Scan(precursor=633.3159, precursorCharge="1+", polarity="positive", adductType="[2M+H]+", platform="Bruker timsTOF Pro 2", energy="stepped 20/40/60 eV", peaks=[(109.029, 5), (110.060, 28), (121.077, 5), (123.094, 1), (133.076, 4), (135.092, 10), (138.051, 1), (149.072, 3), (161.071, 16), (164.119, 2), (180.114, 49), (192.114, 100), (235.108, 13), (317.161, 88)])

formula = C16H20N4O3
fragments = 317.161 C16H21N4O3+, 192.114 C10H14N3O+, 180.114 C9H14N3O+, 161.071 C9H9N2O+, 110.060 C6H8NO+
smiles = Cc1ccoc1C(=O)NCC1CC(=O)N(C)C1c1cnn(C)c1
